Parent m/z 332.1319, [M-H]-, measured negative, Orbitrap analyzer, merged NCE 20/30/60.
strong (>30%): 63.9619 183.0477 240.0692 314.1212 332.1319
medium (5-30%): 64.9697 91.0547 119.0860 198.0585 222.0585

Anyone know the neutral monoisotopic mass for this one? 333.1399. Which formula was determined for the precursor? C18H22NO3S-. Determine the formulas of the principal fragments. 314.1212 C18H20NO2S-, 240.0692 C11H14NO3S-, 222.0585 C11H12NO2S-, 198.0585 C9H12NO2S-, 183.0477 C9H11O2S-, 119.0860 C9H11-, 64.9697 HO2S-, 63.9619 O2S-. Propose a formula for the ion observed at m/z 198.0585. C9H12NO2S-. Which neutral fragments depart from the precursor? H2O (water) to 314.1212, C7H8 (toluene) to 240.0692. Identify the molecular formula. C18H23NO3S. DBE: 8. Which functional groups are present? alcohol, sulfonamide, benzene ring. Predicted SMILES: Cc1cc(C)c(S(=O)(=O)NCC(O)Cc2ccccc2)cc1C.
